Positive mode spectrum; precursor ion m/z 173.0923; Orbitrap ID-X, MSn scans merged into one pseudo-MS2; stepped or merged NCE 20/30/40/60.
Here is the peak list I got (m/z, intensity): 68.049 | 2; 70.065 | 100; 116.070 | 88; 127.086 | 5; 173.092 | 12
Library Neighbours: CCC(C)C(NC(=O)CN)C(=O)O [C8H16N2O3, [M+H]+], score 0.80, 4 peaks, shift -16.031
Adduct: [M+H]+
Formula: C7H12N2O3
Fragments: 127.086 C6H11N2O+, 116.070 C5H10NO2+, 70.065 C4H8N+
Diagnostic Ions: 70.065 = pyrrolinium (proline/pyrrolidine immonium)
Groups: carboxylic acid; amide; primary amine; pyrrolidine
Name: Glycyl-L-proline
Smiles: O=C(O)C1CCCN1C(=O)CN
